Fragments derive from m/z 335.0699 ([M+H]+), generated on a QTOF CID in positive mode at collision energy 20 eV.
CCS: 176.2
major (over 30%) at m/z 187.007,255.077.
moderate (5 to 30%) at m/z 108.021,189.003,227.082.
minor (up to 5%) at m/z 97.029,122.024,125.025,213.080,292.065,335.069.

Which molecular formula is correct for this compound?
C15H14N2O5S
What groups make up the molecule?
methoxy; benzene ring; furan
Best-matching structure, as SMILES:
COc1ccc(-c2noc(-c3ccc(CS(C)(=O)=O)o3)n2)cc1
